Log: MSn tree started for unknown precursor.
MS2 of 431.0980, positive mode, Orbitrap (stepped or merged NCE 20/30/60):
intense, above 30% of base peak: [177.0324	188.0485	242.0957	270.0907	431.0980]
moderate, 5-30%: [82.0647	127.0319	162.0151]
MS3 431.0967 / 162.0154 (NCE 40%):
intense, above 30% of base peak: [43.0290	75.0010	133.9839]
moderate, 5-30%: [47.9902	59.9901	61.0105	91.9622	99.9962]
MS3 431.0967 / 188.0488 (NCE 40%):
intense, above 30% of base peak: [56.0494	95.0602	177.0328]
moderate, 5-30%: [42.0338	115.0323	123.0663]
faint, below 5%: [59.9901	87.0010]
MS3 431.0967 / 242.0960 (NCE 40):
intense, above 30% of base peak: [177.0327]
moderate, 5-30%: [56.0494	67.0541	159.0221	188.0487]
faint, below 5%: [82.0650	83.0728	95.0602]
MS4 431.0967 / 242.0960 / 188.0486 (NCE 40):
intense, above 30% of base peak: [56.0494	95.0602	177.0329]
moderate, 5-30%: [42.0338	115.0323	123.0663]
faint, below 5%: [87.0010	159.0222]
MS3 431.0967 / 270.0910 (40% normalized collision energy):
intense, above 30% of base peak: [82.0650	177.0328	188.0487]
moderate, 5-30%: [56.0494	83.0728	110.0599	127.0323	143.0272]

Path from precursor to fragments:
C15H23N6O3S3+, minus C11H15N3O3S gives C4H8N3S2+
C15H23N6O3S3+, minus C9H13N3OS2 gives C6H10N3O2S+
C15H23N6O3S3+, minus C5H7N3OS2 gives C10H16N3O2S+, minus C4H6 gives C6H10N3O2S+
C15H23N6O3S3+, minus C4H7N3S2 gives C11H16N3O3S+
Question: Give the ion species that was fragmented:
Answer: [M+H]+
Question: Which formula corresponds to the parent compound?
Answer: C15H22N6O3S3
Question: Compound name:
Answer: 1-[(1-ETHYL-1H-IMIDAZOL-4-YL)SULFONYL]-N-[5-(ETHYLSULFANYL)-1,3,4-THIADIAZOL-2-YL]PIPERIDINE-4-CARBOXAMIDE
Question: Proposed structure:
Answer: CCSc1nnc(NC(=O)C2CCN(S(=O)(=O)c3cn(CC)cn3)CC2)s1
